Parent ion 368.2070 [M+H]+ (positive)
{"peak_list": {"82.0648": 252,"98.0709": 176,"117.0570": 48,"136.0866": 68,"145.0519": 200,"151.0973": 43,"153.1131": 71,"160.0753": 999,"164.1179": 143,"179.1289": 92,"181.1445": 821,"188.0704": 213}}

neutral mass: 367.2008
formula: C20H25N5O2
precursor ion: C20H26N5O2+
fragments: 181.1445 C9H17N4+, 160.0753 C10H10NO+, 82.0648 C5H8N+
smiles: CCn1cnnc1C1CCN(C(=O)Cc2c[nH]c3ccc(OC)cc23)CC1
instrument: Orbitrap ID-X
collision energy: 60% (normalized)
